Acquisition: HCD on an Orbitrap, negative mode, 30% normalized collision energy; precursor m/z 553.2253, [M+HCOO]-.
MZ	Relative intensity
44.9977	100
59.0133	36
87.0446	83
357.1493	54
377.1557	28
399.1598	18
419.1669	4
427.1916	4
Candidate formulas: C27H34F2O7 (-0.3 ppm), C32H33N2O2P (-1.7 ppm), C19H41FN2O8S2 (-3.4 ppm), C22H44Cl2F2N2S2 (-3.9 ppm); 159 CHNOPSFCl formulas within 5 ppm. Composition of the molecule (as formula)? C27H34F2O7. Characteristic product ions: 59.0133 = acetate or sugar cross-ring ion. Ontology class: Pregnane steroids. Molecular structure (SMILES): CCCC(=O)OC1(C(=O)COC(C)=O)CCC2C3CC(F)C4=CC(=O)C=CC4(C)C3(F)C(O)CC21C. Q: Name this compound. difluprednate.
